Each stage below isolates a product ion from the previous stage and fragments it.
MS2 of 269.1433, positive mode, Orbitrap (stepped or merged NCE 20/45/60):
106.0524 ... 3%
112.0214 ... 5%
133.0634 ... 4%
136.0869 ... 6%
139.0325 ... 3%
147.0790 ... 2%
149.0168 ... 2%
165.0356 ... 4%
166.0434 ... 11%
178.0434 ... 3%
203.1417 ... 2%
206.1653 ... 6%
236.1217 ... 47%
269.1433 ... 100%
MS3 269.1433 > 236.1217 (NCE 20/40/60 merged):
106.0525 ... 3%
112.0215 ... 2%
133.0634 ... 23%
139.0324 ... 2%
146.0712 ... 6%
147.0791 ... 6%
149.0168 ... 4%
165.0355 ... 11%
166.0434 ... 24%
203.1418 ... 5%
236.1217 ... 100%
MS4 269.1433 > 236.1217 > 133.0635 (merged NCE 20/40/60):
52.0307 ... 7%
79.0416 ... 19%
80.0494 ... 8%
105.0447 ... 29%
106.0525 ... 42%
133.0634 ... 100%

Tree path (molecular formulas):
C12H21N4OS+ -(H3NO)-> C12H18N3S+ -(C5H11S)-> C7H7N3+
ADDUCT: [M+H]+
FORMULA: C12H20N4OS
SMILES: N(CCC(C)C)c1ncnc2c1S(=N)(=O)CCC2
